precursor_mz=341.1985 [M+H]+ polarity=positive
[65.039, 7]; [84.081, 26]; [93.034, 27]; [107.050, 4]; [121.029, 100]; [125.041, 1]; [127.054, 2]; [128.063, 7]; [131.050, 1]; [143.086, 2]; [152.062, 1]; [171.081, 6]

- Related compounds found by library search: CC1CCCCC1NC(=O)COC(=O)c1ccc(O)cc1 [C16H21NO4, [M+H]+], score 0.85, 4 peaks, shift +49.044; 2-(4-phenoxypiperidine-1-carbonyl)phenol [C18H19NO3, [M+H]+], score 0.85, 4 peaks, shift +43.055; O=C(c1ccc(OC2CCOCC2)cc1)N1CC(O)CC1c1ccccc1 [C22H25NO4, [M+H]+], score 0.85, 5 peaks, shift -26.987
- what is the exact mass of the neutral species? 340.1899
- Candidate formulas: C16H25FN4O3 (+0.5 ppm), C19H24N4O2 (+3.8 ppm), C11H28N6O4S (+5.7 ppm); 35 CHNOPSFCl formulas within 10 ppm
- State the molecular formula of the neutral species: C19H24N4O2
- Parent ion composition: C19H25N4O2+
- Detected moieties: amide, benzene ring, piperidine
- Resolved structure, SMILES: n1cnn(C2CCCN(C(=O)c3ccccc3OC3CCCC3)C2)c1
- Instrument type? Bruker timsTOF Pro 2
- CE: 60 eV
- CCS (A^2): 179.8
